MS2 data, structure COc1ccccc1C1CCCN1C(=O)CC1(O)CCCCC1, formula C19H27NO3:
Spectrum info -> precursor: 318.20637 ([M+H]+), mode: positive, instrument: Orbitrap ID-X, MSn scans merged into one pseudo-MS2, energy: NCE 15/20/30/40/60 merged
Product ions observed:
**TALL [above 30% of base peak]** 300.19590 [C19H26NO2+],161.09603 [C11H13O+],70.06499 [C4H8N+],192.13820 [C12H18NO+]
**MEDIUM [5-30%]** 91.05409 [C7H7+],178.12263 [C11H16NO+],95.08538 [C7H11+],121.06469 [C8H9O+],146.07254 [C10H10O+],318.20644 [C19H28NO3+],204.10191 [C12H14NO2+],119.04905 [C8H7O+],107.04901 [C7H7O+],131.04906 [C9H7O+],103.05411 [C8H7+],81.06971 [C6H9+],105.06974 [C8H9+],55.05412 [C4H7+],67.05406 [C5H7+]
**SHORT [below 5%]** 129.06977 [C10H9+]
